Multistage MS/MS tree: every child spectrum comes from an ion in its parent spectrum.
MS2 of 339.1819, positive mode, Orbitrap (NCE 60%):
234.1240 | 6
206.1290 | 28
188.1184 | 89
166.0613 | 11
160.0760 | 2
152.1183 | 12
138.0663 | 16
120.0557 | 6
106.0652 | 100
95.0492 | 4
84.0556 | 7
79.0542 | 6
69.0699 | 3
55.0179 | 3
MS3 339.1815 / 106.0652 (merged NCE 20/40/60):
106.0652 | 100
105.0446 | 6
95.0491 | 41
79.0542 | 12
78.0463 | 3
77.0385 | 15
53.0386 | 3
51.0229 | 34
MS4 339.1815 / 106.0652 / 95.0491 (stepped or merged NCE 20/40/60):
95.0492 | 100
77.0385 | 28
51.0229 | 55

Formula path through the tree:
C19H23N4O2+, minus C12H15N3O2 gives C7H8N+
Q: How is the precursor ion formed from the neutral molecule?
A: [M+H]+
Q: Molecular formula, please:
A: C19H22N4O2
Q: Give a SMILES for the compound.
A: O=C(Nc1cc(C2CCCC2)[nH]n1)C1CC(=O)N(c2ccccc2)C1
